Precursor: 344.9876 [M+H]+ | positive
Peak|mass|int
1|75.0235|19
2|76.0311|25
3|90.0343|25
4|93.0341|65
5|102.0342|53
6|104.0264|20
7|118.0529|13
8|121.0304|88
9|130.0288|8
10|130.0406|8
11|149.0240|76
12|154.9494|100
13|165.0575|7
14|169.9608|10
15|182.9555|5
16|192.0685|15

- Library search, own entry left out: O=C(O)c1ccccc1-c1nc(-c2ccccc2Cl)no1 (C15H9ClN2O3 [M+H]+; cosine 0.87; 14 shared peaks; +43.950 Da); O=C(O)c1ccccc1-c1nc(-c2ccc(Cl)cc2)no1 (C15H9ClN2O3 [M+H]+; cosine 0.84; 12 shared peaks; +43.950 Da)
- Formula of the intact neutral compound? C15H9BrN2O3
- Interpreted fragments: 154.9494 C6H4Br+, 121.0304 C7H5O2+, 93.0341 C6H5O+
- Which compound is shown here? 2-[3-(2-bromophenyl)-1,2,4-oxadiazol-5-yl]benzoic acid
- Structure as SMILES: c1(C(=O)O)ccccc1-c1nc(-c2ccccc2Br)no1
- MS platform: Bruker timsTOF Pro 2
- Collision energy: 60 eV
- Collision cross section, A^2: 160.8
